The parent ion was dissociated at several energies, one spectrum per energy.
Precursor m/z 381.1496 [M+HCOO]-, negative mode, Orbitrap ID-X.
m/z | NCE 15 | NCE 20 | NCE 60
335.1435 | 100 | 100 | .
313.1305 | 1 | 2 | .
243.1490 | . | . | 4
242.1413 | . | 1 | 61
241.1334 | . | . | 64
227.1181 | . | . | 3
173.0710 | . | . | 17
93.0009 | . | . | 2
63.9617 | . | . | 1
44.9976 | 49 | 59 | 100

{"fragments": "335.1435 C17H23N2O3S-; 241.1334 C15H17N2O-", "formula": "C17H24N2O3S", "smiles": "CCS(=O)(=O)N1CCCc2ccc(NC(=O)C3CCCC3)cc21"}
